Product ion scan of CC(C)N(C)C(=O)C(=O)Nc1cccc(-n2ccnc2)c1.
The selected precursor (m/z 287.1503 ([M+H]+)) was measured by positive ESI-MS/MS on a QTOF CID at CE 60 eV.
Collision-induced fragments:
peak_mz	Relative	assignment
186.0668	100	C10H8N3O+
117.0573	81
145.0401	58	C8H5N2O+
131.0609	50	C8H7N2+
104.0500	47	C7H6N+
132.0449	47	C8H6NO+
116.0501	34
90.0368	26
89.0393	11
159.0555	10	C9H7N2O+
158.0479	9	C9H6N2O+
77.0391	9	C6H5+
130.0529	6	C8H6N2+
118.0292	4	C7H4NO+
78.0346	3
158.0718	3	C9H8N3+
